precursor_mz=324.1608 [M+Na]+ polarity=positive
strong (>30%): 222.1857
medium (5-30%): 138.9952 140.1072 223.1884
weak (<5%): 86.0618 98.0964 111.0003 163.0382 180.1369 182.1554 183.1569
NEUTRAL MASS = 301.1712
FORMULA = C15H27NO3S
FRAGMENTS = 222.1857 C14H24NO+; 182.1554 C11H20NO+; 140.1072 C8H14NO+
SMILES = CC(CS(C)(=O)=O)N(C(=O)CC1CCCCC1)C1CC1
INSTRUMENT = Bruker timsTOF Pro 2
COLLISION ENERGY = 40 eV
CCS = 179.6
